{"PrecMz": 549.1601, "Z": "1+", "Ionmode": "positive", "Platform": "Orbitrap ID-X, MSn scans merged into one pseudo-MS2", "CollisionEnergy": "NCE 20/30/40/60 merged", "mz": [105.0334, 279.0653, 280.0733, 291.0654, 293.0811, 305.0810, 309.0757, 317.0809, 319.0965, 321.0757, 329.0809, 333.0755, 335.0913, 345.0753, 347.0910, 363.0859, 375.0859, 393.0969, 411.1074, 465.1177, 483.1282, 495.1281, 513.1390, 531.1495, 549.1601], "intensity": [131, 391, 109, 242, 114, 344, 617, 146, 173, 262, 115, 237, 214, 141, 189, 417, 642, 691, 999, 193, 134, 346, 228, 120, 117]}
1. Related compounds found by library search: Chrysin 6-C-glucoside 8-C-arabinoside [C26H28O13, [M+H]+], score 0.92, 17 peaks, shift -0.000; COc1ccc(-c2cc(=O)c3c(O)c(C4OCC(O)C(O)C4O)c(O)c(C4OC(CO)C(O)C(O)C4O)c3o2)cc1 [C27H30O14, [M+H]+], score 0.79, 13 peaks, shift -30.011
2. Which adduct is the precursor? [M+H]+
3. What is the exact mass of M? 548.1530
4. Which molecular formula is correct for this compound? C26H28O13
5. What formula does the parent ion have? C26H29O13+
6. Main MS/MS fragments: 495.1281 C26H23O10+; 411.1074 C22H19O8+; 393.0969 C22H17O7+; 375.0859 C22H15O6+; 363.0859 C21H15O6+; 309.0757 C18H13O5+; 305.0810 C19H13O4+; 279.0653 C17H11O4+
7. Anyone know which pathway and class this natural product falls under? Shikimates and Phenylpropanoids / Flavonoids / Flavones
8. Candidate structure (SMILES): C1(O)C(O)C(CO)OC(c2c(O)c(C3OCC(O)C(O)C3O)c(O)c3c(=O)cc(-c4ccccc4)oc23)C1O
9. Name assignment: Chrysin 6-C-arabinoside 8-C-glucoside
10. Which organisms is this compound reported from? Scutellaria baicalensis
